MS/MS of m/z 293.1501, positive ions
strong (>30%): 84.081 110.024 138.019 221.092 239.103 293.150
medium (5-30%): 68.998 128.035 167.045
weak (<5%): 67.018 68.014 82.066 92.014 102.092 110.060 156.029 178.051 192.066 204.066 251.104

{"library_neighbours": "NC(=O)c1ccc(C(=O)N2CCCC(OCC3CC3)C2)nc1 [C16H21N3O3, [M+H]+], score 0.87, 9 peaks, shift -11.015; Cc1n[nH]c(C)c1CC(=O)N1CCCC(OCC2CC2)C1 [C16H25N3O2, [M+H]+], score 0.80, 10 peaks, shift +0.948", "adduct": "[M+H]+", "neutral_mass": "292.1423", "formula": "C15H20N2O4", "fragments": "239.103 C11H15N2O4+, 221.092 C11H13N2O3+, 167.045 C7H7N2O3+, 138.019 C6H4NO3+, 110.024 C5H4NO2+, 92.014 C5H2NO+, 84.081 C5H10N+", "rdbe": "7", "smiles": "C1CCC(OCC2CC2)CN1C(=O)c1cc(O)cc(O)n1", "instrument": "Bruker timsTOF Pro 2", "collision_energy": "20/40/60 eV combined", "ccs": "166.7"}
